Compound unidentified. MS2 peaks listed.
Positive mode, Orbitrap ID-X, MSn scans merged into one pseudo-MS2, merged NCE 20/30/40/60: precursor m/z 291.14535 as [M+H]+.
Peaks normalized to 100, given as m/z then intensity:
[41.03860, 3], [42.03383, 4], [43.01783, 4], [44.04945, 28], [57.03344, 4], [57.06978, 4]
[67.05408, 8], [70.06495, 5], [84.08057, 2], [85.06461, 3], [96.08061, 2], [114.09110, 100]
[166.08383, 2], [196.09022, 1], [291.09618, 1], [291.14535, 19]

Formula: C14H18N4O3
Smiles: c1c(NC(=O)CN2CCCC2CO)ccc2[nH]c(=O)[nH]c12
